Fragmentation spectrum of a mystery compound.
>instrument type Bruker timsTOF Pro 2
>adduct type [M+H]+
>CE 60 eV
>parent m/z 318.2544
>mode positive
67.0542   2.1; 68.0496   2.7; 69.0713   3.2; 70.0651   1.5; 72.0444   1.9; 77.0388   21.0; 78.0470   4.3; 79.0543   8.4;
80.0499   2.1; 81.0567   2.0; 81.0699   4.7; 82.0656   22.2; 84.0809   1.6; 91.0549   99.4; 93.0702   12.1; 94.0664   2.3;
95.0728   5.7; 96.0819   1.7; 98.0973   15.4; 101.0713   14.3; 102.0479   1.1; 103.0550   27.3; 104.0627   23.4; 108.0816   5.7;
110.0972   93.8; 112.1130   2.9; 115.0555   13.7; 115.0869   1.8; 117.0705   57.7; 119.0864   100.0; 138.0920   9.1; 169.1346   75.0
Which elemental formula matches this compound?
C19H31N3O
What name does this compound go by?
N-methyl-2-[4-({methyl[1-(3-methylphenyl)ethyl]amino}methyl)piperidin-1-yl]acetamide
Report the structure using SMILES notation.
CNC(=O)CN1CCC(CN(C)C(C)c2cccc(C)c2)CC1
